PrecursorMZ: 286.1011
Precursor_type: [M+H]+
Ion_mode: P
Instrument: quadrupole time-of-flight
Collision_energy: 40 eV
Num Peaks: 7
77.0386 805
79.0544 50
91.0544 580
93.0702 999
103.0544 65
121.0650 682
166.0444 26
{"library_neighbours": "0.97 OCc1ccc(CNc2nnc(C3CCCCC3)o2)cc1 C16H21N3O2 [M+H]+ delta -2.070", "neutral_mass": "285.0936", "formula": "C15H15N3OS", "fragments": "121.0650 C8H9O+; 103.0544 C8H7+; 93.0702 C7H9+; 91.0544 C7H7+; 77.0386 C6H5+", "diagnostic_ions": "91.0544 = benzyl/tropylium; 77.0386 = phenyl", "smiles": "Cc1nnc(SCc2ccc(CO)cc2)c(C#N)c1C"}
